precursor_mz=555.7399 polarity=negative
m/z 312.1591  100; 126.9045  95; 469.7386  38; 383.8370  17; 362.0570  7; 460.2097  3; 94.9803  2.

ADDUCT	[M-H]-
FORMULA	C9H6I3NO3
CLASS	Benzoic acids and derivatives
SMILES	CC(=O)Nc1c(I)cc(I)c(C(=O)O)c1I
NAME	Acetrizoic acid
INSTRUMENT	Orbitrap ID-X
COLLISION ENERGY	NCE 15%
